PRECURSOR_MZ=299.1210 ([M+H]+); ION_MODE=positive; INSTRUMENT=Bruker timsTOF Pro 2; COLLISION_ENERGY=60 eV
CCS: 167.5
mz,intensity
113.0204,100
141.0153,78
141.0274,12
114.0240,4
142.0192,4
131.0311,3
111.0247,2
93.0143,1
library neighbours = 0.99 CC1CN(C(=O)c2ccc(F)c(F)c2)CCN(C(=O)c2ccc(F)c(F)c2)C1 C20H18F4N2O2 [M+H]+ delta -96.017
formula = C14H16F2N2O3
precursor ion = C14H17F2N2O3+
fragments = 141.0153 C7H3F2O+, 113.0204 C6H3F2+
rdbe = 7
smiles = CCOC(=O)N1CCN(C(=O)c2ccc(F)cc2F)CC1
